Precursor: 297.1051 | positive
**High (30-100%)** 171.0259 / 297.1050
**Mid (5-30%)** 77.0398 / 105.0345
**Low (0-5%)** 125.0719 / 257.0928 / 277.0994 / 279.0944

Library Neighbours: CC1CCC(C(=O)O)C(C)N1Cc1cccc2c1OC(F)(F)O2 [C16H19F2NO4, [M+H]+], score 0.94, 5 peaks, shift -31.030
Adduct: [M+H]+
Formula: C14H14F2N2O3
Smiles: N#CCC1(O)CCN(Cc2cccc3c2OC(F)(F)O3)C1
Instrument: Bruker timsTOF Pro 2
Collision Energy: stepped 20/40/60 eV
Ccs: 163.9
